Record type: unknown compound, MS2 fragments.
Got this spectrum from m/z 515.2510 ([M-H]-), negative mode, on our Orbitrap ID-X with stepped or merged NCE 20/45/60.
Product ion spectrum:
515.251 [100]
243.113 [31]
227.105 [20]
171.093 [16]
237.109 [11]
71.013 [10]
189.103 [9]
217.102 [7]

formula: C29H35F3N2O3
name: Siponimod
smiles: CCc1cc(C(C)=NOCc2ccc(C3CCCCC3)c(C(F)(F)F)c2)ccc1CN1CC(C(=O)O)C1
